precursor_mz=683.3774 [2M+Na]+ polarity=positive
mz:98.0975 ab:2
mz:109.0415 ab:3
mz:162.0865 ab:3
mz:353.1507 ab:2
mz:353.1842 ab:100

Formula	C19H26N2O3
Fragments	353.1842 C19H26N2NaO3+
Smiles	CCC(COc1ccccc1)NC(=O)N1CC2C3CCC(O3)C2C1
Name	N-(1-phenoxybutan-2-yl)-10-oxa-4-azatricyclo[5.2.1.0,2,6]decane-4-carboxamide
Instrument	Bruker timsTOF Pro 2
Collision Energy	60 eV
Ccs	244.6
